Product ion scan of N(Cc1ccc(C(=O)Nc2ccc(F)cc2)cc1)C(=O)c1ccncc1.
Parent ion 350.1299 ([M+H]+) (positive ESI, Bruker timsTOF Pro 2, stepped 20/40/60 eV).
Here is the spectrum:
s >30%: 239.0828,350.1308. m 5-30%: 89.0394,90.0471,106.0295,118.0420,200.0877,228.0826.
